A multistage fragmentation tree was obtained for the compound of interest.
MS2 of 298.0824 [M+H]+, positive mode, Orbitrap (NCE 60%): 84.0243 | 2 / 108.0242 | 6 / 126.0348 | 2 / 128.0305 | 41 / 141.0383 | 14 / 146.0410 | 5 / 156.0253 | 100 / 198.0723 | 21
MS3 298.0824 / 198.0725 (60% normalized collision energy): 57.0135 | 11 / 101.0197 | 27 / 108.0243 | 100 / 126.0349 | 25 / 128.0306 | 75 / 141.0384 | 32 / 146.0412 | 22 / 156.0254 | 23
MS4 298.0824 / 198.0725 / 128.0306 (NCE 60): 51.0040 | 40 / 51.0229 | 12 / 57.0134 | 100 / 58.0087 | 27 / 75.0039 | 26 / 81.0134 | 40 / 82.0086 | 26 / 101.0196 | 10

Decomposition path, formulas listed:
C13H14F2N3OS+, minus C3H4N2S gives C10H10F2NO+, minus C4H6O gives C6H4F2N+
Candidate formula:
C13H13F2N3OS
Record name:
3,5-difluoro-4-(propylamino)-N-(1,3-thiazol-2-yl)benzamide
Compound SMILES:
CCCNc1c(F)cc(C(=O)Nc2nccs2)cc1F
